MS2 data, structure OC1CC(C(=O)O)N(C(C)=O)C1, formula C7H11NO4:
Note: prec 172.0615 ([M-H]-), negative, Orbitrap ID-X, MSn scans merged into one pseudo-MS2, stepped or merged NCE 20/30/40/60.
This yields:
BEGIN PEAKS
172.061 = 10
130.051 = 100
128.035 = 39
100.040 = 21
86.024 = 12
84.045 = 14
82.030 = 11
72.045 = 18
END PEAKS
